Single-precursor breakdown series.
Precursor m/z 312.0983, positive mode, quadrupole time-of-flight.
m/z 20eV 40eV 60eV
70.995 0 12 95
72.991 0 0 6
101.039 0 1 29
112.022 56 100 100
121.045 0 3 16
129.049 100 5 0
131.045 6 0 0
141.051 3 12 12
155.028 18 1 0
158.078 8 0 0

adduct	[M+H]+
formula	C14H15F2N3OS
smiles	Cc1nc(CNC(=O)NCCc2c(F)cccc2F)cs1
